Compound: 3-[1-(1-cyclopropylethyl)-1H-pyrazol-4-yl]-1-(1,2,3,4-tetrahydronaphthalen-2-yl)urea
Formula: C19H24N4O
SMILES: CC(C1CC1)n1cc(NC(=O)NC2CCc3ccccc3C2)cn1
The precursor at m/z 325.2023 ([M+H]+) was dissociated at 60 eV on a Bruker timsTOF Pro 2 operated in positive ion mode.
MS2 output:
{91.055|100.0 <C7H7+>, 131.086|58.8 <C10H11+>, 110.035|47.9 <C4H4N3O+>, 116.063|24.1 <C9H8+>, 129.070|18.4 <C10H9+>, 115.054|12.2 <C9H7+>, 84.056|7.6 <C3H6N3+>, 82.040|5.7 <C3H4N3+>, 128.062|4.1 <C10H8+>, 69.070|3.7 <C5H9+>, 103.055|2.7 <C8H7+>, 122.035|2.3 <C5H4N3O+>}
CCS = 191.7
